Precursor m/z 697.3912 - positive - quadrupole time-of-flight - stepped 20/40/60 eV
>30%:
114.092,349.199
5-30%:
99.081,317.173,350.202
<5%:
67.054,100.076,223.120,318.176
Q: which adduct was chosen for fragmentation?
[2M+H]+
Candidate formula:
C16H24N6O3
Assigned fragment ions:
349.199 C16H25N6O3+; 317.173 C15H21N6O2+; 114.092 C6H12NO+; 99.081 C6H11O+
Identify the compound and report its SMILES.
C1CCC(OC)(c2noc(-c3cn(CCN4CCOCC4)nn3)n2)C1
Which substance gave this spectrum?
4-(2-{4-[3-(1-methoxycyclopentyl)-1,2,4-oxadiazol-5-yl]-1H-1,2,3-triazol-1-yl}ethyl)morpholine
